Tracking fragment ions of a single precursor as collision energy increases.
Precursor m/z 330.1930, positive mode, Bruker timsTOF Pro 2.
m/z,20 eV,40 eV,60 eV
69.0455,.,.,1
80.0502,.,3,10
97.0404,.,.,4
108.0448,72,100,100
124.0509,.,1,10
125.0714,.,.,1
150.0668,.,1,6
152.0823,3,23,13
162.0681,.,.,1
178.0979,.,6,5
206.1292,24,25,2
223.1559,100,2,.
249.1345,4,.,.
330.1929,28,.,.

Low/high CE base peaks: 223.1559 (C11H19N4O+) / 108.0448 (C6H6NO+).
What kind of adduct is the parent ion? [M+H]+. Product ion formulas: 223.1559 C11H19N4O+; 206.1292 C11H16N3O+; 152.0823 C7H10N3O+; 108.0448 C6H6NO+; 80.0502 C5H6N+. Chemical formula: C17H23N5O2. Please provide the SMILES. CCn1ccnc(N2CCC(NC(=O)c3cc[nH]c3C)CC2)c1=O.
